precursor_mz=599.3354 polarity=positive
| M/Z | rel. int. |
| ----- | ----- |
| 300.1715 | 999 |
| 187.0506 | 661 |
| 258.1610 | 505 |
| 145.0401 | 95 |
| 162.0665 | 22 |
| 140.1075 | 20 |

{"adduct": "[2M+H]+", "formula": "C17H21N3O2", "name": "1-[3-(5-methyl-1,2,4-oxadiazol-3-yl)benzoyl]azocane", "smiles": "Cc1nc(-c2cccc(C(=O)N3CCCCCCC3)c2)no1", "instrument": "Bruker timsTOF Pro 2", "collision_energy": "60 eV", "ccs": "229.1"}
